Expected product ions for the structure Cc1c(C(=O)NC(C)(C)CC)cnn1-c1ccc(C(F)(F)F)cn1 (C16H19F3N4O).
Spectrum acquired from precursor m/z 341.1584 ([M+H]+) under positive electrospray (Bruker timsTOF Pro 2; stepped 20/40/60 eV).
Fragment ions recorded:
{341.1599;6(C16H20F3N4O+) 271.0819;100(C11H10F3N4O+) 254.0546;37(C11H7F3N3O+) 228.0752;15(C10H9F3N3+) 213.0277;2 199.0501;3 187.0486;13 185.0455;8 146.0218;25(C6H3F3N+) 126.0154;3(C6H2F2N+)}
